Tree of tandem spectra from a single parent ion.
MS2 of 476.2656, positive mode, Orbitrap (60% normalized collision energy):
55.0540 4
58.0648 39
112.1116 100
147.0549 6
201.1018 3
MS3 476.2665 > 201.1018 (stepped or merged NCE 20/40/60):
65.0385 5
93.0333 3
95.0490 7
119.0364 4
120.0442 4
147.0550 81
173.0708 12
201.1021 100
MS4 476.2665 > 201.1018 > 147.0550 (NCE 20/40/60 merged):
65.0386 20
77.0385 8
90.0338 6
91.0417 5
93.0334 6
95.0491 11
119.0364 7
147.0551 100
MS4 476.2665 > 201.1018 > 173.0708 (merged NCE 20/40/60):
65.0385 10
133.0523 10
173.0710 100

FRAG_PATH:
C27H34N5O3+ -(C15H21N3O2)-> C12H13N2O+ -(C4H6)-> C8H7N2O+
C27H34N5O3+ -(C15H21N3O2)-> C12H13N2O+ -(C2H4)-> C10H9N2O+
Question: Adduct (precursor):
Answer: [M+H]+
Question: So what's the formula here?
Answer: C27H33N5O3
Question: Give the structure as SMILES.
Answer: C1CC(C(=O)Nc2cccc(NC(=O)CN3CCCCCC3)c2)CCN1c1nc2ccccc2o1
